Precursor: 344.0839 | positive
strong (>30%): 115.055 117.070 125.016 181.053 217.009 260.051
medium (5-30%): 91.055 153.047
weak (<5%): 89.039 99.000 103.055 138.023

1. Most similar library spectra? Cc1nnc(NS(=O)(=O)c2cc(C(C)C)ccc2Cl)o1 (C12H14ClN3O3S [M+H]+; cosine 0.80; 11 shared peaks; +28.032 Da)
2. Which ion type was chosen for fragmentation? [M+H]+
3. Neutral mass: 343.0757
4. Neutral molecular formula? C14H18ClN3O3S
5. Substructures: sulfonamide, benzene ring, aryl chloride
6. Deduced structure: Cc1nc(CN(C)S(=O)(=O)c2cc(C(C)C)ccc2Cl)no1
7. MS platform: Bruker timsTOF Pro 2
8. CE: stepped 20/40/60 eV
9. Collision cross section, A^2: 177.9
